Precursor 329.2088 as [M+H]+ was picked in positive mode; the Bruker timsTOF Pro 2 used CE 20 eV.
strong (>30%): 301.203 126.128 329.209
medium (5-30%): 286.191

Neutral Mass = 328.2012
Candidate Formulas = C9H26ClFN10 (+0.2 ppm), C17H24N6O (+1.1 ppm), C13H29FN2O6 (+1.7 ppm), C16H29ClN4O (-4.5 ppm), C10H29N6O4P (+8.3 ppm); 26 CHNOPSFCl formulas within 10 ppm
Formula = C17H24N6O
Smiles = CC(C(=O)NCc1ccc(-c2nnn[nH]2)cc1)N1CCCCCC1
